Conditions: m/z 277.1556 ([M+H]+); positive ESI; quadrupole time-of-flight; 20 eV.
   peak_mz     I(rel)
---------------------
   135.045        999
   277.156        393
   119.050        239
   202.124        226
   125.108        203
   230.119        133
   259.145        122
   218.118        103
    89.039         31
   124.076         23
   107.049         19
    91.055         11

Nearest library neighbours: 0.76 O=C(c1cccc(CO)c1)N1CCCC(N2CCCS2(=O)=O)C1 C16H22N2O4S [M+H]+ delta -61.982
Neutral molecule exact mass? 276.1474
Chemical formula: C15H20N2O3
Main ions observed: 230.119 C14H16NO2+; 202.124 C13H16NO+; 135.045 C8H7O2+; 125.108 C7H13N2+; 119.050 C8H7O+
Structure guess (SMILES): CNC(=O)C1(C)CCN(C(=O)c2cccc(CO)c2)C1
Compound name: 1-[3-(hydroxymethyl)benzoyl]-N,3-dimethylpyrrolidine-3-carboxamide
